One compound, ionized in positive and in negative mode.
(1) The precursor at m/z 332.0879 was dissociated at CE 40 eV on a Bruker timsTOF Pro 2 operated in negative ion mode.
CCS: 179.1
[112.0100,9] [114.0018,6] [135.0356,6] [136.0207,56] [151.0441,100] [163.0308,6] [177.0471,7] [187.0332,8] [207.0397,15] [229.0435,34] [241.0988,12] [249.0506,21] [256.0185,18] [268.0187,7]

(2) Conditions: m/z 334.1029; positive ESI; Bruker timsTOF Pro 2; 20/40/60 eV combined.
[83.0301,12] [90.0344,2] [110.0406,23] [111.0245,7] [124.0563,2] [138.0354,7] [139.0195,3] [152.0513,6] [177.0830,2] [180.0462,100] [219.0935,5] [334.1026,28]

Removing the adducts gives 333.0952 from 332.0879 as [M-H]-; 333.0956 from 334.1029 as [M+H]+.
Q: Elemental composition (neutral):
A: C16H16FN3O2S
Q: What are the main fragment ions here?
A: from the [M-H]- precursor, 256.0185 C12H6N3O2S-, 249.0506 C12H10FN2OS-, 229.0435 C12H9N2OS-, 151.0441 C8H6FNO-, 136.0207 C7H3FNO-
Q: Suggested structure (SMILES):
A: CC(=O)Nc1ccc(F)c(C(=O)N(c2nc(C)cs2)C2CC2)c1
